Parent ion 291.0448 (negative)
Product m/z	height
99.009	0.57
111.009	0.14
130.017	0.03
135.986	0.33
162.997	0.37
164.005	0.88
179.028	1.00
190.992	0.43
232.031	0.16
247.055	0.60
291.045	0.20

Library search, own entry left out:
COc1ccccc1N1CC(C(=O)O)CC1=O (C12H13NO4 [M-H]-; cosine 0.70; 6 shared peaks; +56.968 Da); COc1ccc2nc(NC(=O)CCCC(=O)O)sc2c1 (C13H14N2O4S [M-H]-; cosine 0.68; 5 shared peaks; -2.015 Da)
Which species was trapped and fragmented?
[M-H]-
Give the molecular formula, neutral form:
C13H12N2O4S
Top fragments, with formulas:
247.055 C12H11N2O2S-; 179.028 C8H7N2OS-; 164.005 C7H4N2OS-
Contained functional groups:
carboxylic acid, lactam, methoxy, benzene ring, thiazole
Which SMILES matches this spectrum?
COc1ccc2nc(N3CC(C(=O)O)CC3=O)sc2c1
Instrument:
Bruker timsTOF Pro 2
Collision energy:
stepped 20/40/60 eV
CCS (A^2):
172.7
